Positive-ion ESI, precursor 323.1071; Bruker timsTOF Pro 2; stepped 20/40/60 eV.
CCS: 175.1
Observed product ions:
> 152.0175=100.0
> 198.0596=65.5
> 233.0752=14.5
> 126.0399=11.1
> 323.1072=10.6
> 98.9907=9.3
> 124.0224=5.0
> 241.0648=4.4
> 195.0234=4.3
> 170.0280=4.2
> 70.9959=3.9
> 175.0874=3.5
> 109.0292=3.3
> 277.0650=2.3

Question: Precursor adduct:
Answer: [M+H]+
Question: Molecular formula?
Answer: C15H18N2O4S
Question: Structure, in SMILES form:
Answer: C(=O)(OCC)c1nc(CCNC(=O)c2ccc(C)o2)sc1C
